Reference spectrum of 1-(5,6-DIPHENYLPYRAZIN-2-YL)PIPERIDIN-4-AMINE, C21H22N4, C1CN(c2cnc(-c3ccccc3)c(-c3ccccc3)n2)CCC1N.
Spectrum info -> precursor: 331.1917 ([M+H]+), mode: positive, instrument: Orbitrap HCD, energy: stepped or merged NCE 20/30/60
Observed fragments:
55.0541 = 9 = C4H7+
128.0492 = 9
204.0805 = 26
231.0914 = 7 = C16H11N2+
260.1179 = 97 = C17H14N3+
286.1336 = 8 = C19H16N3+
314.1650 = 100 = C21H20N3+
331.1915 = 62 = C21H23N4+
